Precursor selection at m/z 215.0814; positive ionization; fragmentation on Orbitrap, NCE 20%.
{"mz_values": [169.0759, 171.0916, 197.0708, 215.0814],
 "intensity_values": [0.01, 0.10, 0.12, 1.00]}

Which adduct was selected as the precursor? [M+H]+
What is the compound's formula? C12H10N2O2
Top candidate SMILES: c1(-c2nccc(C(=O)O)c2N)ccccc1
